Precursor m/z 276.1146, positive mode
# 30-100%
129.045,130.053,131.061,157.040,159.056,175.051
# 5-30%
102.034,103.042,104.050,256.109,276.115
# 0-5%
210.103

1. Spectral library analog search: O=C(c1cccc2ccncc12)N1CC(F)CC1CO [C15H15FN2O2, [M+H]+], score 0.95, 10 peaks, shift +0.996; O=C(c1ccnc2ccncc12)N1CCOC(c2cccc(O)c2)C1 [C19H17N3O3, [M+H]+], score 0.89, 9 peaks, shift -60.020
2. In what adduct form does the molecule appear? [M+H]+
3. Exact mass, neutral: 275.1070
4. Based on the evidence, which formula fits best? C14H14FN3O2
5. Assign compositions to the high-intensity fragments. 256.109 C14H14N3O2+, 131.061 C8H7N2+, 130.053 C8H6N2+, 129.045 C8H5N2+, 102.034 C4H5FNO+
6. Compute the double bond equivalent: 9
7. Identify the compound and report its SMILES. O=C(c1ccnc2ccncc12)N1CC(F)CC1CO
8. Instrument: Bruker timsTOF Pro 2
9. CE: 40 eV
10. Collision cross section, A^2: 159.9
